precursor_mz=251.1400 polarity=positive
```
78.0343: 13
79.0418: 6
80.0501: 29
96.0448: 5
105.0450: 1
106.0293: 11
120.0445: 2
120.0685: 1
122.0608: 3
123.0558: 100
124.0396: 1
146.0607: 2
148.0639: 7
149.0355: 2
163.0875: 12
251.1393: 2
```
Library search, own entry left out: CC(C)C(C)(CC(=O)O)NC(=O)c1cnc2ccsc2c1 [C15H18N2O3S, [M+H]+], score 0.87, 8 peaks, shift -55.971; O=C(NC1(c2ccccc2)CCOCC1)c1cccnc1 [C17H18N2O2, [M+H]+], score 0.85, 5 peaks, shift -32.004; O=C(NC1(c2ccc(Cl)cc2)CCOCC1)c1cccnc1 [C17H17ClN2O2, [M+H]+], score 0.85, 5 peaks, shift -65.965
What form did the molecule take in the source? [M+H]+
Possible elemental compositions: C12H23ClO3 (-3.4 ppm), C13H18N2O3 (+3.9 ppm), C11H20F2N2S (+4.8 ppm), C11H15FN6 (-6.0 ppm), C10H22N2O3S (-9.6 ppm); 10 CHNOPSFCl formulas within 10 ppm
Neutral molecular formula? C13H18N2O3
Number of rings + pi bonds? 6
Functional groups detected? carboxylic acid, amide, pyridine
SMILES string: CC(C)(NC(=O)c1cccnc1)C(C)(C)C(=O)O
Proper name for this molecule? 2,2,3-trimethyl-3-[(pyridin-3-yl)formamido]butanoic acid
Instrument: Bruker timsTOF Pro 2
Energy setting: 40 eV
CCS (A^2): 162.3
